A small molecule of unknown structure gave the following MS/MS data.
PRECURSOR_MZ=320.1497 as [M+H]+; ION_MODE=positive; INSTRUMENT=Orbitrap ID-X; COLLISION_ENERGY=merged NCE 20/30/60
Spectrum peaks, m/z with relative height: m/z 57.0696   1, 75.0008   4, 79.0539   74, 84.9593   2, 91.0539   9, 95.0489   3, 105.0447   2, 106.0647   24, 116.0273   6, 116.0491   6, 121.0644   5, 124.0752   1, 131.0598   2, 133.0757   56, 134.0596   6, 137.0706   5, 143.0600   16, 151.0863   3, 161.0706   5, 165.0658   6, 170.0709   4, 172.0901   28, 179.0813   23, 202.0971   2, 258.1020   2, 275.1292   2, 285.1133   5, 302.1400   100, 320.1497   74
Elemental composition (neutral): C18H17N5O. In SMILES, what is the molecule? O=C(Nc1cccc(-c2ccn[nH]2)c1)c1ncnc2c1CCCC2.
